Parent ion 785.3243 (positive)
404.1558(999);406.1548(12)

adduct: [2M+Na]+
formula: C19H22F3N3O2
instrument: Bruker timsTOF Pro 2
collision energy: 60 eV
ccs: 270.2
